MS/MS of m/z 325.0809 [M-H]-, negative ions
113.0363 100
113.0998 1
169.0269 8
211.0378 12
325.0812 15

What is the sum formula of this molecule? C15H13F3N2O3. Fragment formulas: 211.0378 C11H6F3O-. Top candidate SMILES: c1(-c2cccc(C(F)(F)F)c2)ccc(C(=O)NCC(=O)NC)o1. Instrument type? Bruker timsTOF Pro 2. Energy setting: 20/40/60 eV combined. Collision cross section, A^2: 178.9.
